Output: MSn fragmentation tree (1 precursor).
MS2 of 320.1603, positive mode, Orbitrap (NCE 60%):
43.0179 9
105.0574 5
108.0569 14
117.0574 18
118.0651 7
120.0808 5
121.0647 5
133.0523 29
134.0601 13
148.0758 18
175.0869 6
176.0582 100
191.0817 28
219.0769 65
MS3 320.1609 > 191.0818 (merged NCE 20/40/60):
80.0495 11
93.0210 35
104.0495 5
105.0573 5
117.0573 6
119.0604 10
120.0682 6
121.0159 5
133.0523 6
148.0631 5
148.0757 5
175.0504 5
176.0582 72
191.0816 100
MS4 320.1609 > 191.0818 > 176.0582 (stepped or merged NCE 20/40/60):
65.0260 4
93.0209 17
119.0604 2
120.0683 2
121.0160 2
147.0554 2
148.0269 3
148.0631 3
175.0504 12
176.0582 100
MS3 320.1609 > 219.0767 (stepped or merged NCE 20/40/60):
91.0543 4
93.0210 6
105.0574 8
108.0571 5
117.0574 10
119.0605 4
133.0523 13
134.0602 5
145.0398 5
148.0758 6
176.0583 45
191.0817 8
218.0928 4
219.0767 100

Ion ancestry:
C16H22N3O4+ -(C6H11NO2)-> C10H11N2O2+ -(CH3)-> C9H8N2O2+
C16H22N3O4+ -(C5H11NO)-> C11H11N2O3+
{"adduct": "[M+H]+", "formula": "C16H21N3O4", "smiles": "COc1ccc(C(=O)NC2(C)CCOC2)cc1N1CCNC1=O"}
